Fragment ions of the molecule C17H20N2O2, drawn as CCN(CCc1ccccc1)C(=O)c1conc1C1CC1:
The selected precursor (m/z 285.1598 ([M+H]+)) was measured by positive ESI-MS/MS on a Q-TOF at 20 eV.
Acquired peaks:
Abundant (>30%): 136.0398, 285.1601
Less abundant (5-30%): 105.0703, 108.0447, 150.1283
Low abundance (<5%): 68.0136, 227.1181
Collision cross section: 163.4
